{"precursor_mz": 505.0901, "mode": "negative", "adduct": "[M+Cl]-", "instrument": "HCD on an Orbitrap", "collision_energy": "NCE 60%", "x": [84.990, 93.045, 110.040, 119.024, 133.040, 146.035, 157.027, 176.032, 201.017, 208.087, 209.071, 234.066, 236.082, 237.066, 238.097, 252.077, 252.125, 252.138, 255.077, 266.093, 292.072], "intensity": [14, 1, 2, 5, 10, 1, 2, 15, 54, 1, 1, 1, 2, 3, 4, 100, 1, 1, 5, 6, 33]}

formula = C23H17F3N4O4
smiles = O=C(Cn1c(=O)n(Cc2ccccc2)c(=O)c2ncccc21)Nc1ccc(OC(F)(F)F)cc1
